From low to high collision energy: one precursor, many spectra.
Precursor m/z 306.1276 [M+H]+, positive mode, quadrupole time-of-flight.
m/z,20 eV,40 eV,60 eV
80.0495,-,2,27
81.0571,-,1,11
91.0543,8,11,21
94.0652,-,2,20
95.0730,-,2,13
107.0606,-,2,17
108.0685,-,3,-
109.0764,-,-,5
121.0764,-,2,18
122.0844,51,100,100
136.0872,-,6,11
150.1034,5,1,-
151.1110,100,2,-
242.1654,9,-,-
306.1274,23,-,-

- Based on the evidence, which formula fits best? C15H19N3O2S
- Any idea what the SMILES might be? Cc1ccc(NS(=O)(=O)Cc2ccccc2)c(N(C)C)n1
